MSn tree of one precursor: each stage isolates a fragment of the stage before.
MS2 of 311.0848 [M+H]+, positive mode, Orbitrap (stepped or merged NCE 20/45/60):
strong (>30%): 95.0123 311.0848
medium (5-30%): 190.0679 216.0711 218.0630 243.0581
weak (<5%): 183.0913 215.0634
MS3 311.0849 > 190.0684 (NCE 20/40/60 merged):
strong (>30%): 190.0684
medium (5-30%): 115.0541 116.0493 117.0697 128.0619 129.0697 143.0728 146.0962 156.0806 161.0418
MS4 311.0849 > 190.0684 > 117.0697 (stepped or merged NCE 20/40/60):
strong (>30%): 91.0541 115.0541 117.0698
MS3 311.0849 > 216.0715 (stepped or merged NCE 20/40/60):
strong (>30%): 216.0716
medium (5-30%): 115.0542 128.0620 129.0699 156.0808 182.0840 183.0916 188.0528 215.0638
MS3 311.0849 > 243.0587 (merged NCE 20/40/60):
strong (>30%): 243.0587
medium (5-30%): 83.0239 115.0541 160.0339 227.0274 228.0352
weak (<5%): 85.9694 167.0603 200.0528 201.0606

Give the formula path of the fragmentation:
C17H15N2O2S+ -(C5H3O2)-> C12H12N2S+
C17H15N2O2S+ -(C4H4O)-> C13H11N2OS+
Identify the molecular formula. C17H14N2O2S. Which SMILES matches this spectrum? Cn1c2c(sc1=NC(=O)c1ccco1)CCc1ccccc1-2.
